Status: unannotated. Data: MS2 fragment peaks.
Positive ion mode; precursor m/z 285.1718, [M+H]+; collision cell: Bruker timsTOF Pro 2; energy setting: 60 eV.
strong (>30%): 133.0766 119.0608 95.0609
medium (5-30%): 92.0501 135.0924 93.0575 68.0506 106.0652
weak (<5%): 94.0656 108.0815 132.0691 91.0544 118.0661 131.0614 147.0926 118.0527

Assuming [M+H]+, what neutral mass results? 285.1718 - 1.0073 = 284.1645 Da.
Accurate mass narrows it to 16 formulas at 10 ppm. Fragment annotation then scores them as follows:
C13H21FN4O2 -1.2 ppm, 99%
C16H20N4O +2.9 ppm, 100%
C9H17FN10 +8.3 ppm, 100%
In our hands C16H20N4O and C9H17FN10 covered the product ions equally; we went with C16H20N4O (+2.9 ppm, RDBE 9).
MS2 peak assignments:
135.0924 C8H11N2+, loss of C8H10N2O
133.0766 C8H9N2+, loss of C8H12N2O
119.0608 C7H7N2+, loss of C9H14N2O
108.0815 C7H10N+, loss of C9H11N3O
106.0652 C7H8N+, loss of C9H13N3O
95.0609 C5H7N2+, loss of C11H14N2O
93.0575 C6H7N+, loss of C10H14N3O
92.0501 C6H6N+, loss of C10H15N3O
68.0506 C4H6N+, loss of C12H15N3O
Substructure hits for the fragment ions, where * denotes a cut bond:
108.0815 *c1ccccc1N(*)C
106.0652 *c1ccccc1N(*)C
95.0609 *Cc1n[nH]cc1C
Best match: 1,3-dimethyl-5-[(4-methyl-1H-pyrazol-3-yl)methyl]-2,3,4,5-tetrahydro-1H-1,5-benzodiazepin-2-one (C16H20N4O), SMILES C1C(C)C(=O)N(C)c2ccccc2N1Cc1n[nH]cc1C
